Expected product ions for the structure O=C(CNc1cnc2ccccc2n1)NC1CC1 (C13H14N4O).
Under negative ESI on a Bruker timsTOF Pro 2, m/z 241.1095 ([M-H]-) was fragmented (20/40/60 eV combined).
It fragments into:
MZ | Rel. Int.
102.0340 | 9
107.0624 | 3
117.0448 | 7
129.0444 | 5
131.0615 | 5
144.0574 | 10
158.0719 | 100
184.0516 | 41
196.0989 | 4
198.1061 | 2
241.1084 | 30
CCS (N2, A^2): 168.3
